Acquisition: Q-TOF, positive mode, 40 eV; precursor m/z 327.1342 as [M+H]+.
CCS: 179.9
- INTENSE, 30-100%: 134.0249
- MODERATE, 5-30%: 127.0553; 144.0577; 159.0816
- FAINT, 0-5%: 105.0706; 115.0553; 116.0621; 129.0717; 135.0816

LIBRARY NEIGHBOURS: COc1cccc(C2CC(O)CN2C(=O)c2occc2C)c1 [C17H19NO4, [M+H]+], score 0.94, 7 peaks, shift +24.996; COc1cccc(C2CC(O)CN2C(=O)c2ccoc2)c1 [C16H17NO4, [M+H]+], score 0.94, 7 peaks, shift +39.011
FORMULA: C18H18N2O4
FRAGMENTS: 159.0816 C11H11O+, 144.0577 C10H8O+, 135.0816 C9H11O+, 134.0249 C7H4NO2+, 127.0553 C10H7+
SMILES: COc1cccc(C2CC(O)CN2C(=O)c2cc(C#N)oc2C)c1
